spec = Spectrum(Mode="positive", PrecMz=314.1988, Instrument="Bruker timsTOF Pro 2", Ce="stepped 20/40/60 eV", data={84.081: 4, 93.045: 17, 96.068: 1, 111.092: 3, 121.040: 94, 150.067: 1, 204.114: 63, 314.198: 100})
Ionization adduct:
[M+H]+
Write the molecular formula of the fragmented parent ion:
C17H24N5O+
Assign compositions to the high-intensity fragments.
204.114 C11H14N3O+; 121.040 C6H5N2O+; 111.092 C6H11N2+; 93.045 C5H5N2+; 84.081 C5H10N+
What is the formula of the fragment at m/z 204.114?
C11H14N3O+
Indicative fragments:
84.081 = tetrahydropyridinium (piperidine type)
MolecularFormula:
C17H23N5O
Connectivity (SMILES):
Cc1ncncc1C(=O)N1CCCC(n2ccnc2C(C)C)C1
